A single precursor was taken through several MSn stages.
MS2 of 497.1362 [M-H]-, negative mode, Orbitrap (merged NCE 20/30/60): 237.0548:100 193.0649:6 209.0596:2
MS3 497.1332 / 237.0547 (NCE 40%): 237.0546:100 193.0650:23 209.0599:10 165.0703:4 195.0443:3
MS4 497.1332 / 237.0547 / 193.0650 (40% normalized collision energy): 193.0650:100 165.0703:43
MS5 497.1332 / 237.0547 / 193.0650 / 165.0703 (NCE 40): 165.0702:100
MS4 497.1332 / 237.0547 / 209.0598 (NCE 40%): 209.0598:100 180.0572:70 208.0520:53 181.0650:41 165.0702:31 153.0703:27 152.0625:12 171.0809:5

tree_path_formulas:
C28H21N2O7-, minus C13H12N2O4 gives C15H9O3-, minus CO2 gives C14H9O-, minus CO gives C13H9-
C28H21N2O7-, minus C13H12N2O4 gives C15H9O3-, minus CO gives C14H9O2-
Formula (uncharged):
C28H22N2O7
What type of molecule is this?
Neoflavonoids / Neoflavones
Which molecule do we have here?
EiM07-29406
Which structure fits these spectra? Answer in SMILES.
O=C(COc1ccc2c(-c3ccccc3)cc(=O)oc2c1)NC(Cc1c[nH]c2ccc(O)cc12)C(=O)O
